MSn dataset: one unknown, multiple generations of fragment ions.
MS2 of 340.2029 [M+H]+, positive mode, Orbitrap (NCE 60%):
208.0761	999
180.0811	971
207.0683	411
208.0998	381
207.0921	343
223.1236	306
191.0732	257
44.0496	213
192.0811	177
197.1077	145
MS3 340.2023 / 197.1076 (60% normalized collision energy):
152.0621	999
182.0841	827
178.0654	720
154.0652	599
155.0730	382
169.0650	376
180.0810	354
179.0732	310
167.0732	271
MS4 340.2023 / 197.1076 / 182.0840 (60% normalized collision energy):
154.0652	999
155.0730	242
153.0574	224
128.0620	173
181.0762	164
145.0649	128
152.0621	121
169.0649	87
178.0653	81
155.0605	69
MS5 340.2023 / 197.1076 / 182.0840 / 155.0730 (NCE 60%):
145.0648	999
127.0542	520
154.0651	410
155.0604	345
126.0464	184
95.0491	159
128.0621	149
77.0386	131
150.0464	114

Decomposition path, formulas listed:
C20H26N3O2+, minus C7H13NO2 gives C13H13N2+, minus CH3 gives C12H10N2+, minus CHN gives C11H9N+
Candidate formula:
C20H25N3O2
Chemical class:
Ergoline and derivatives / Lysergic acids and derivatives
Compound:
methylergonovine
Elucidated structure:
CCC(CO)NC(=O)C1C=C2c3cccc4[nH]cc(c34)CC2N(C)C1
